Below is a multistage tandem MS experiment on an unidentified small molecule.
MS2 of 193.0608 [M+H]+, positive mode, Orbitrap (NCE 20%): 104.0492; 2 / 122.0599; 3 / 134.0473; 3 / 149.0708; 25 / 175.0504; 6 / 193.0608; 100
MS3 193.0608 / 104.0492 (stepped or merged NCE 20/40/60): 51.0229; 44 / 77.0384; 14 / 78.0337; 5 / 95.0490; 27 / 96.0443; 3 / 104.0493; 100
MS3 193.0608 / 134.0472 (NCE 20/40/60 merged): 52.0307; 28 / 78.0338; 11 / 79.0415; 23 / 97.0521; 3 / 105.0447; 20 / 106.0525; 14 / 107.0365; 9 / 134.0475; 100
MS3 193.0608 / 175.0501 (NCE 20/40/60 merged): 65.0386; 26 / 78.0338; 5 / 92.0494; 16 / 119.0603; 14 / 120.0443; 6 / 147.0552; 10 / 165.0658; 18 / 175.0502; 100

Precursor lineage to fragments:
C9H9N2O3+, minus C2H3O2 gives C7H6N2O+
C9H9N2O3+, minus H2O gives C9H7N2O2+
1. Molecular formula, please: C9H8N2O3
2. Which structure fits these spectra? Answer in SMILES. Cn1ncc2cc(C(=O)O)cc(O)c21
3. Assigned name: 7-hydroxy-1-methyl-1H-indazole-5-carboxylic acid
